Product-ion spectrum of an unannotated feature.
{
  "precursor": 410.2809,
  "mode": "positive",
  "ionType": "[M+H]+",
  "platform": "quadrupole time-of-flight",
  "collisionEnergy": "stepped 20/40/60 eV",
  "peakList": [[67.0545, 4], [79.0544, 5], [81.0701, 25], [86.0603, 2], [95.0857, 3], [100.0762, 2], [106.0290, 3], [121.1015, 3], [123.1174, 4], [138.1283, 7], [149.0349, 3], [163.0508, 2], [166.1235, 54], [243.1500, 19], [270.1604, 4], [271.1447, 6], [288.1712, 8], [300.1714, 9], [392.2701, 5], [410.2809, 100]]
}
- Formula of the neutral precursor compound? C25H35N3O2
- SMILES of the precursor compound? n1cc(C(=O)N2CCCC2C2CCCC2)ccc1C(=O)N1CCCC1C1CCCC1
